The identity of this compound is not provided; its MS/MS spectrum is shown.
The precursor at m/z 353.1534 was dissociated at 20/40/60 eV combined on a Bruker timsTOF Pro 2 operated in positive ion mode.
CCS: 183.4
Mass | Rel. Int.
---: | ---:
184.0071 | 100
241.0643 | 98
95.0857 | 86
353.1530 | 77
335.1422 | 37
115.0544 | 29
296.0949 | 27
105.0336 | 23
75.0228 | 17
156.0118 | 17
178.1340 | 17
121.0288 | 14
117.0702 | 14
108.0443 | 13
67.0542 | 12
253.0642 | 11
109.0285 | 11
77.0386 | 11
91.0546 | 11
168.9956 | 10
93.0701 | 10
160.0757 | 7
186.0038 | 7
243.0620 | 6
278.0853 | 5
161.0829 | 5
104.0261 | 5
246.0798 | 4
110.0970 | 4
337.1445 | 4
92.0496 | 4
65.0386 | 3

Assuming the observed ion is [M+H]+, M is 353.1534 - 1.0073 = 352.1461 Da.
Note: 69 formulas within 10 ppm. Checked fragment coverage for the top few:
C15H18F2N6O2 +0.5 ppm, 91%
C17H24N2O4S +1.3 ppm, 95%
C17H22ClFN4O -1.4 ppm, 90%
C10H21FN8O3S +5.6 ppm, 92%
The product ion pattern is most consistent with C17H24N2O4S (mass error +1.3 ppm, RDBE 7).
Fragment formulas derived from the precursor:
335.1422 C17H23N2O3S+, loss of water (H2O)
296.0949 C14H18NO4S+, loss of C3H7N
241.0643 C10H13N2O3S+, loss of C7H12O
184.0071 C7H6NO3S+, loss of C10H19NO
95.0857 C7H11+, loss of C10H14N2O4S
For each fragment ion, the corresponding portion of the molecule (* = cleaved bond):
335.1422 *CC1CCC(NS(=O)(=O)c2cccc(C(=O)NCC=C)c2)CC1
296.0949 *C(=O)c1cccc(S(=O)(=O)NC2CCC(CO)CC2)c1
241.0643 *NS(=O)(=O)c1cccc(C(=O)NCC=C)c1
95.0857 *CC1CCC(*)CC1
Annotated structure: N-(prop-2-en-1-yl)-3-{[(1s,4s)-4-(hydroxymethyl)cyclohexyl]sulfamoyl}benzamide (C17H24N2O4S), C=CCNC(=O)c1cccc(S(=O)(=O)NC2CCC(CO)CC2)c1
